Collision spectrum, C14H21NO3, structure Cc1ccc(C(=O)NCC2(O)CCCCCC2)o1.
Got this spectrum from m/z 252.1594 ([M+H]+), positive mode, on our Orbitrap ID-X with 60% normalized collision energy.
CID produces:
{"masses": [53.038, 55.054, 67.054, 81.070, 83.049, 109.028, 109.101, 126.055],
 "heights": [9, 4, 44, 7, 3, 100, 4, 2],
 "ann": ["C4H5+", "C4H7+", "C5H7+", "C6H9+", "C5H7O+", "C6H5O2+", "C8H13+", "C6H8NO2+"]}
